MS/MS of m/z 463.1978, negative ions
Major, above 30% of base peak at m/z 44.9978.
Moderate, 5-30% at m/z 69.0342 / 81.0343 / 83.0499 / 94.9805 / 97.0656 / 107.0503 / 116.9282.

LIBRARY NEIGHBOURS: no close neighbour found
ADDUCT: [M+HCOO]-
NEUTRAL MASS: 418.1992
CANDIDATE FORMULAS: C14H32FN4O7P (+0.8 ppm), C23H30O7 (+1.1 ppm), C22H25F3N4O (+3.7 ppm); 64 CHNOPSFCl formulas within 5 ppm
FORMULA: C23H30O7
FRAGMENTS: 107.0503 C7H7O-, 97.0656 C6H9O-, 83.0499 C5H7O-, 81.0343 C5H5O-, 44.9978 CHO2-
CLASS: Naphthofurans
NP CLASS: Terpenoids; Sesquiterpenoids; Drimane sesquiterpenoids
NAME: (E,E)-6-carbonyl-7-hydroxy-2,4-octadienoic acid 6-strobilactone-B ester
SMILES: CC(O)C(=O)C=CC=CC(=O)OC1C=C2COC(=O)C2(O)C2(C)CCCC(C)(C)C12
REPORTED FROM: Aspergillus ustus
INSTRUMENT: Orbitrap ID-X
COLLISION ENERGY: NCE 60%
